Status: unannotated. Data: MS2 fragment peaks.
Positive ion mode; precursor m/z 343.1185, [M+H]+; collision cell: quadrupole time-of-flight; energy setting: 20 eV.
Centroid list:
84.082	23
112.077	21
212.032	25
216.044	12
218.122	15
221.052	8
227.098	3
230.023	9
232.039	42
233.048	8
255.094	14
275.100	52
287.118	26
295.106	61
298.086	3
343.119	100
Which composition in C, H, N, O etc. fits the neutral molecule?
C15H14F4N4O
Molecular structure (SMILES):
O=C(c1nnn(-c2ccc(F)cc2)c1C(F)(F)F)N1CCCCC1
Name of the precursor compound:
1-[1-(4-fluorophenyl)-5-(trifluoromethyl)-1H-1,2,3-triazole-4-carbonyl]piperidine
